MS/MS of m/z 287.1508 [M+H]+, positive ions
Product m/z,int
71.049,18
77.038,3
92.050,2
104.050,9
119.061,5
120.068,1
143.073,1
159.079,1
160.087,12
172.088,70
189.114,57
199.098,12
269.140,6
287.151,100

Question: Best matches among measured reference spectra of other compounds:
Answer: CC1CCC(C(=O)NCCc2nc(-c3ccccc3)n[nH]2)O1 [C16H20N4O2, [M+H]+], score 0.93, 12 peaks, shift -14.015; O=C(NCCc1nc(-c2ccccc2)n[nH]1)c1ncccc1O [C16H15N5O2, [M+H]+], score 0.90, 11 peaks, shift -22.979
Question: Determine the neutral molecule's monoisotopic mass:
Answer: 286.1430
Question: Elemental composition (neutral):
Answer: C15H18N4O2
Question: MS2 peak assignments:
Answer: 189.114 C10H13N4+; 172.088 C10H10N3+; 71.049 C4H7O+
Question: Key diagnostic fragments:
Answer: 77.038 = phenyl
Question: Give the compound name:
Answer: (2S)-N-[2-(3-phenyl-1H-1,2,4-triazol-5-yl)ethyl]oxolane-2-carboxamide
Question: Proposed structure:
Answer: O=C(NCCc1nc(-c2ccccc2)n[nH]1)C1CCCO1
Question: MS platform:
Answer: Bruker timsTOF Pro 2
Question: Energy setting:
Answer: stepped 20/40/60 eV
Question: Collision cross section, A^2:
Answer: 168.3
